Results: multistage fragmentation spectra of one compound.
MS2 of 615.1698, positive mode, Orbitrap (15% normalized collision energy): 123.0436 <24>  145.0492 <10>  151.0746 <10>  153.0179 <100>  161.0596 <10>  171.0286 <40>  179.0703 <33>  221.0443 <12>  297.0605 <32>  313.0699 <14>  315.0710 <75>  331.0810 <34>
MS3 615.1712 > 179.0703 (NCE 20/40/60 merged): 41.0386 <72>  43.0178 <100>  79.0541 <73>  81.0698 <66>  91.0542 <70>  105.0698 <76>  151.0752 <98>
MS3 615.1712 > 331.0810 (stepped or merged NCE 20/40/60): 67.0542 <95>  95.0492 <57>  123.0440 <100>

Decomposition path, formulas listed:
C30H31O14+ -(C20H20O11)-> C10H11O3+
C30H31O14+ -(C13H16O7)-> C17H15O7+
Adduct: [M+H-H2O]+
Formula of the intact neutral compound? C30H32O15
Structural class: Lipids and lipid-like molecules / Prenol lipids
Classify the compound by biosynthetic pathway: Terpenoids; Monoterpenoids
Propose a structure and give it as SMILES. CC12CC3(O)OC(O1)C1(COC(=O)c4ccccc4)C3CC21OC1OC(COC(=O)c2cc(O)c(O)c(O)c2)C(O)C(O)C1O
Known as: galloylpaeoniflorin
